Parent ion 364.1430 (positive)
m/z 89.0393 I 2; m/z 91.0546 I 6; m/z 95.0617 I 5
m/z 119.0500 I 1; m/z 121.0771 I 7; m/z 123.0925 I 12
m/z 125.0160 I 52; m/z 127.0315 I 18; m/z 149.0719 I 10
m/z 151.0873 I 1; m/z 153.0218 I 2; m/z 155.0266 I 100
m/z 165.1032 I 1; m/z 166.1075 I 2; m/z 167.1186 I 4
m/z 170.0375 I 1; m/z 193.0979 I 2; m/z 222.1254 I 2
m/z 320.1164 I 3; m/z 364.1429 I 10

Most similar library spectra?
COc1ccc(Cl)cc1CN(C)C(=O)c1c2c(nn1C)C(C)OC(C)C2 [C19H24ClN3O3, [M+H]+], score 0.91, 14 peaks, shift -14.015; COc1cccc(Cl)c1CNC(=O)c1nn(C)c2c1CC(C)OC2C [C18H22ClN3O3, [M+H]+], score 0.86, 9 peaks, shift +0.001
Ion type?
[M+H]+
Which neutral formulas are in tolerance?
C18H22ClN3O3 (+2.1 ppm), C10H20F3N5O6 (-2.3 ppm), C17H22N3O4P (+2.6 ppm), C12H23F2NO9 (+4.5 ppm); 88 CHNOPSFCl formulas within 10 ppm
Which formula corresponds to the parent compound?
C18H22ClN3O3
Composition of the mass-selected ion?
C18H23ClN3O3+
Notable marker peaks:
125.0160 = chlorobenzyl, 91.0546 = benzyl/tropylium
Identify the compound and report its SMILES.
COc1cccc(Cl)c1CNC(=O)c1c2c(nn1C)C(C)OC(C)C2
Which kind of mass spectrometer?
Bruker timsTOF Pro 2
CE:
40 eV
Collision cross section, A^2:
187.4
